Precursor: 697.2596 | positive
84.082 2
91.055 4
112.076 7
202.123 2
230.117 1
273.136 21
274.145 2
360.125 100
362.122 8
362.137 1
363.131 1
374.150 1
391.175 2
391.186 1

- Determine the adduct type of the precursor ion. [2M+Na]+
- Exact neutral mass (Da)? 337.1348
- Write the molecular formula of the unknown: C17H23NO4S
- Give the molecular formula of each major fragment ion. 360.125 C17H23NNaO4S+; 112.076 C6H10NO+; 91.055 C7H7+
- Structure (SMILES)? COc1ccc(CC2CCCN2C(=O)C2CCS(=O)(=O)C2)cc1
- Instrument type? Bruker timsTOF Pro 2
- Energy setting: 60 eV
- Collision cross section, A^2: 249.5
